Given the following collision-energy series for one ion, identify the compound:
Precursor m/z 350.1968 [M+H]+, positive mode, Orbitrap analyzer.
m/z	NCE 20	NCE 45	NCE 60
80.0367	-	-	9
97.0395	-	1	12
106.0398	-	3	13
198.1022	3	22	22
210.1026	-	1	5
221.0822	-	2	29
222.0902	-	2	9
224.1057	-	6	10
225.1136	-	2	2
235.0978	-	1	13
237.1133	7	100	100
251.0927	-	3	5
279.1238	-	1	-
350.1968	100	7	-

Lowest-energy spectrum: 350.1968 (C20H24N5O+) on top. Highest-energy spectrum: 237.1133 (C14H13N4+) on top.
FORMULA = C20H23N5O
NAME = N-(CYCLOPROPYLMETHYL)-3-{[2-(4-METHYLPHENYL)IMIDAZO[1,2-A]PYRAZIN-3-YL]AMINO}PROPANAMIDE
SMILES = c1cn2c(NCCC(=O)NCC3CC3)c(-c3ccc(C)cc3)nc2cn1
